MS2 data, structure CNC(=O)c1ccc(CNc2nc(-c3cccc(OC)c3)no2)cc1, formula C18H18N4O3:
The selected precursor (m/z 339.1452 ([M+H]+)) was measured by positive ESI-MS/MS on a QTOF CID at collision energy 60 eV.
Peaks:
strong (>30%): 77.0396 89.0395 92.0262 107.0501 120.0815
medium (5-30%): 79.0552 91.0545 118.0415 149.0720 160.0401
weak (<5%): 105.0341 105.0585 118.0535 119.0734 132.0450 134.0481
